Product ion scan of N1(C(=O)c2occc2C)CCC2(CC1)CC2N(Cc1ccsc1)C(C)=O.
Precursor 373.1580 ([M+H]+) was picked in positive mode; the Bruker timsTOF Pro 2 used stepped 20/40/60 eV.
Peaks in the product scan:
[97.0111, 100 [C5H5S+]; 195.1131, 33 [C10H15N2O2+]; 109.0287, 27 [C6H5O2+]; 373.1581, 17 [C20H25N2O3S+]; 291.1161, 13 [C15H19N2O2S+]; 126.0376, 9 [C6H8NS+]; 153.1024, 7; 218.1178, 7 [C13H16NO2+]]
